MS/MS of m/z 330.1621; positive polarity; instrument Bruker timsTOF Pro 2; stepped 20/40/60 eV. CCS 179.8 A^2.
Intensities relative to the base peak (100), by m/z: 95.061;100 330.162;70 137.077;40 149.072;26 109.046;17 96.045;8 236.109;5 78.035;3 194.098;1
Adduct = [M+H]+
Formula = C18H20FN3O2
Smiles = CC(C)(C(=O)NCCC(=O)Nc1ccncc1)c1ccc(F)cc1
